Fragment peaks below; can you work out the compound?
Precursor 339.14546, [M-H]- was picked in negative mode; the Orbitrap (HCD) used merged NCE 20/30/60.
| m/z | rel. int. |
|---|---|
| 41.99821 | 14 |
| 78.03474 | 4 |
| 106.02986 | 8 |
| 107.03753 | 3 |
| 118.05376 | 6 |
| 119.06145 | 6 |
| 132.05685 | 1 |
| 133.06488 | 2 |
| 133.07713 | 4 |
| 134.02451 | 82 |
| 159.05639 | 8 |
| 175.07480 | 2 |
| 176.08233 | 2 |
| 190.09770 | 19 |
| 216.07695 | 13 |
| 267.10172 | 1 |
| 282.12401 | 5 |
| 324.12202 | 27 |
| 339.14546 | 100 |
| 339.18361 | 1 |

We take [M-H]-, so the intact neutral weighs 339.14546 + 1.0073 = 340.1527 Da.
Only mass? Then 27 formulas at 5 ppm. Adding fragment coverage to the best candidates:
C13H21ClN8O +0.2 ppm, 100%
C12H21N8O2P +0.7 ppm, 100%
C11H17FN10O2 +2.2 ppm, 100%
C18H20N4O3 -2.4 ppm, 100%
Tied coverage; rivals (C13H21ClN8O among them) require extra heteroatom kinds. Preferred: C18H20N4O3, -2.4 ppm, RDBE 11.
Fragments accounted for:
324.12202 C17H16N4O3-, loss of a methyl radical (CH3)
216.07695 C11H10N3O2-, loss of C7H9NO
190.09770 C10H12N3O-, loss of C8H7NO2
134.02451 C7H4NO2-, loss of C11H15N3O
41.99821 CNO-, loss of C17H19N3O2; cyanate
Here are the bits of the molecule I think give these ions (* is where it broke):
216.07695 *C(=O)Cn1c(C)cc(-c2nnc(C)o2)c1C
190.09770 *Cn1c(C)cc(-c2nnc(C)o2)c1C
134.02451 *Oc1ccc(NC(*)=O)cc1
With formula C18H20N4O3, the structure that explains the spectrum is n1(CC(=O)Nc2ccc(OC)cc2)c(C)cc(-c2nnc(C)o2)c1C.
